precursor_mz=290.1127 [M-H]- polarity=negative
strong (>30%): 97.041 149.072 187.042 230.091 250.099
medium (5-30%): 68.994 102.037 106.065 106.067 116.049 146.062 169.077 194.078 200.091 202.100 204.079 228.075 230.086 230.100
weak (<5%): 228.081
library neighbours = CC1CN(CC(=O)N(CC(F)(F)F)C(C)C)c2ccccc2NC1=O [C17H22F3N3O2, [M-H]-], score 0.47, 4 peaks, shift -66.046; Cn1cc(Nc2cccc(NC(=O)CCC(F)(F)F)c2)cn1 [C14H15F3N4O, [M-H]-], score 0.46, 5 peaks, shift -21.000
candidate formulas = C12H16F3N3O2 (+1.8 ppm), C8H18N7O3P (-3.1 ppm), C11H21ClF3NO2 (-4.5 ppm), C14H17N3O4 (-6.6 ppm), C12H22ClN3OS (+9.5 ppm); 22 CHNOPSFCl formulas within 10 ppm
formula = C12H16F3N3O2
rdbe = 5
smiles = Cn1cc(C(=O)N2CCCC(CC(F)(F)F)C2)[nH]c1=O
instrument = Bruker timsTOF Pro 2
collision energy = 40 eV
ccs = 165.5
